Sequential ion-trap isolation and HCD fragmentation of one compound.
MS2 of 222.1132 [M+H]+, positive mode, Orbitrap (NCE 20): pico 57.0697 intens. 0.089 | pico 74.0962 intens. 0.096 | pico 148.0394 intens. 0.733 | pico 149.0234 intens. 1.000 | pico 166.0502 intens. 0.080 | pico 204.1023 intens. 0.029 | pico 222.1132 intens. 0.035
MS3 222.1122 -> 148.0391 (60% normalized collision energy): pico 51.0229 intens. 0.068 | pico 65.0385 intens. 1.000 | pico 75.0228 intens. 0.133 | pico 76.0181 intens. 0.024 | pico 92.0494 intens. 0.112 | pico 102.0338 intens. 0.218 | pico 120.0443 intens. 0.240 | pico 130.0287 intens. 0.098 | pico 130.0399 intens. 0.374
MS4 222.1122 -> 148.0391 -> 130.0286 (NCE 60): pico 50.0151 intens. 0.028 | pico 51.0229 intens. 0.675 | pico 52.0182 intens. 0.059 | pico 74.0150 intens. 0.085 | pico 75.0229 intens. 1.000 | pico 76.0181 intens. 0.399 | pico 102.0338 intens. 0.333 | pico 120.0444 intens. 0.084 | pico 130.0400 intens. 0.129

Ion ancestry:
C12H16NO3+ -(C4H10O)-> C8H6NO2+ -(H2O)-> C8H4NO+
formula: C12H15NO3
smiles: CC(C)(C)NC(=O)c1ccccc1C(=O)O
